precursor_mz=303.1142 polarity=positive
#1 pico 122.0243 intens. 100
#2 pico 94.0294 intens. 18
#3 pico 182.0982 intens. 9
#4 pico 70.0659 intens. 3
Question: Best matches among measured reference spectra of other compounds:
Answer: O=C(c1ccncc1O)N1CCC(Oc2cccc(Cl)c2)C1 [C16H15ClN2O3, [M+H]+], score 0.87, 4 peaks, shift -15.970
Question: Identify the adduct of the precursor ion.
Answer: [M+H]+
Question: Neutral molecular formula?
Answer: C16H15FN2O3
Question: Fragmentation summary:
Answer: 182.0982 C10H13FNO+
Question: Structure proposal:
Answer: O=C(c1cccnc1O)N1CCC(Oc2cccc(F)c2)C1
Question: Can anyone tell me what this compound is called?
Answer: 3-[3-(3-fluorophenoxy)pyrrolidine-1-carbonyl]pyridin-2-ol
Question: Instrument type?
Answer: Bruker timsTOF Pro 2
Question: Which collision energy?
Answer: 40 eV
Question: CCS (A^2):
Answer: 170.2
